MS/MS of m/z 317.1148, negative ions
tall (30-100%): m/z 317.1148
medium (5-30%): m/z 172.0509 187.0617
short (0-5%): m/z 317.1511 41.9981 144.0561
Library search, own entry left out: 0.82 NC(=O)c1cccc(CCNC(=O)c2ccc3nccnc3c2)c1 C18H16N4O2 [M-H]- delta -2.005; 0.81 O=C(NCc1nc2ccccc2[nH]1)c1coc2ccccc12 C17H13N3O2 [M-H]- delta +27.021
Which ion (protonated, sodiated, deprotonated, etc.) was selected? [M-H]-
Assigned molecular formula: C17H14N6O
From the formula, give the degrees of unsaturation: 14
Which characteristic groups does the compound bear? amide, benzene ring, pyridine, imidazole, pyrazole
Structural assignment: O=C(NCc1nc2ccccc2[nH]1)c1cc(-c2ccncc2)n[nH]1
Instrument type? Orbitrap ID-X
CE: 20% (normalized)
